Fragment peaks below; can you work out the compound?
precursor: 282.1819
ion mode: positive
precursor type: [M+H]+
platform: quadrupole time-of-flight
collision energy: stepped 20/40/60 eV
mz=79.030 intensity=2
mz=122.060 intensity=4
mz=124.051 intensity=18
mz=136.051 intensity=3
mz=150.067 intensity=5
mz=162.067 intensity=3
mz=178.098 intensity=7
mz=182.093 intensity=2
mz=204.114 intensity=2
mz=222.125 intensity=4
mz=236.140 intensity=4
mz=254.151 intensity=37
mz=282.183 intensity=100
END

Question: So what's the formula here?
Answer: C14H23N3O3
Question: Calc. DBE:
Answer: 5
Question: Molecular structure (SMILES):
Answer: c1c(OCC)ncnc1N1CC(COC)OC(C)(C)C1
